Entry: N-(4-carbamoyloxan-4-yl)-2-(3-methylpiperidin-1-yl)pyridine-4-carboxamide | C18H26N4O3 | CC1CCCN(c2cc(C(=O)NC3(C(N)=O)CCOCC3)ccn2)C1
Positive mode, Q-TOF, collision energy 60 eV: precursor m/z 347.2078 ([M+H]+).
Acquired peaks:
284.176 9 C17H22N3O+
274.191 22 C16H24N3O+
272.176 36 C16H22N3O+
270.162 8 C16H20N3O+
244.181 100 C15H22N3+
242.166 15 C15H20N3+
219.150 11
203.155 26
202.098 8 C11H12N3O+
191.155 83
176.131 30 C11H16N2+
174.104 16 C10H12N3+
133.076 9 C8H9N2+
121.077 11 C7H9N2+
